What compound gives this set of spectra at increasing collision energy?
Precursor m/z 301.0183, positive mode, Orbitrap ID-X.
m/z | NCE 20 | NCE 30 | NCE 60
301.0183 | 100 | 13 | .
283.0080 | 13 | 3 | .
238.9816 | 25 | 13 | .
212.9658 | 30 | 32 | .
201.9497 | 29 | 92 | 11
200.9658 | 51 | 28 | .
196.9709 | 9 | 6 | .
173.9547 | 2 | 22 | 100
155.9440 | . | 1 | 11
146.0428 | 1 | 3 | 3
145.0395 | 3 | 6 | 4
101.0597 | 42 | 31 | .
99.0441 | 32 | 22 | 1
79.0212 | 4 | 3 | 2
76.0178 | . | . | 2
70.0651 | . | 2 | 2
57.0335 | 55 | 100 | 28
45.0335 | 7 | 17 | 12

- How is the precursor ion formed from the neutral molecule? [M+H]+
- For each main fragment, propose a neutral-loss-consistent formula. 283.0080 C11H12BrN2O2+, 238.9816 C9H8BrN2O+, 212.9658 C7H6BrN2O+, 200.9658 C6H6BrN2O+, 155.9440 C5H3BrN+, 101.0597 C5H9O2+, 99.0441 C5H7O2+, 57.0335 C3H5O+
- MolecularFormula: C11H13BrN2O3
- Write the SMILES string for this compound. C1COCC(CNC(=O)c2ncccc2Br)O1
